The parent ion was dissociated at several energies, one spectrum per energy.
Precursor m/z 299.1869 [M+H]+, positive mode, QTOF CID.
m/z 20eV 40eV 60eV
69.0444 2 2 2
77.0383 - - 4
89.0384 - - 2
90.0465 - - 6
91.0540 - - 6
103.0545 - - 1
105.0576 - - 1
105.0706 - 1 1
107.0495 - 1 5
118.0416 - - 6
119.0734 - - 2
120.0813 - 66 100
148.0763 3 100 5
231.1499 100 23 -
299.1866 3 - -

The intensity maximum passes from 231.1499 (C14H19N2O+) at low energy to 120.0813 (C8H10N+) at high energy.
Fragments	231.1499 C14H19N2O+; 148.0763 C9H10NO+; 120.0813 C8H10N+
Formula	C17H22N4O
Name	4-{[2-(1H-imidazol-2-yl)piperidin-1-yl]methyl}-N-methylbenzamide
Smiles	c1(C(=O)NC)ccc(CN2CCCCC2c2ncc[nH]2)cc1
